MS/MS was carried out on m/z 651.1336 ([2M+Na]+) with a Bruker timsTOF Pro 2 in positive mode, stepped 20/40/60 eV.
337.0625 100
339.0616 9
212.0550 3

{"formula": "C16H14N2O3S"}
